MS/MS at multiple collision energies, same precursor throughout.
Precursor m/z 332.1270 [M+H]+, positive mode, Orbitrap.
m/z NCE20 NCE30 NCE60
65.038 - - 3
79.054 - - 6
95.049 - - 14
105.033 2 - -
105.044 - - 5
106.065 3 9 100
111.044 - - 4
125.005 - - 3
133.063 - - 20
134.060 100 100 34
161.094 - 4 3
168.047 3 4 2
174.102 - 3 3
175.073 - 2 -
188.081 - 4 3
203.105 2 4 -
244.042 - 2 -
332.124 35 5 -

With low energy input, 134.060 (C8H8NO+) is the prominent product ion; with high energy input, 106.065 (C7H8N+) is.
{"formula": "C21H17NO3", "smiles": "CN(C(=O)Oc1ccc(C(=O)c2ccccc2)cc1)c1ccccc1"}
